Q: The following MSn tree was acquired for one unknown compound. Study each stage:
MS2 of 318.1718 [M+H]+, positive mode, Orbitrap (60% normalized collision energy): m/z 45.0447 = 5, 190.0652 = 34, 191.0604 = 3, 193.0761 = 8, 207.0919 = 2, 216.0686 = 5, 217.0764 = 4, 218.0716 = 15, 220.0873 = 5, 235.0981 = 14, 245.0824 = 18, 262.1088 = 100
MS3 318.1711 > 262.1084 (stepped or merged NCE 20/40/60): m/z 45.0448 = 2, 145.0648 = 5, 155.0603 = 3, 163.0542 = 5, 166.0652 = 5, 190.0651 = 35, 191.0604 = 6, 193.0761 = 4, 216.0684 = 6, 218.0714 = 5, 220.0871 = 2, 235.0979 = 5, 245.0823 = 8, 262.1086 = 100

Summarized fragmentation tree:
C19H20N5+ -(C4H8)-> C15H12N5+
Composition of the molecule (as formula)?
C19H19N5
Structural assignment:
CC(C)(C)n1nc(-c2cccc3ccccc23)c2c(N)ncnc21
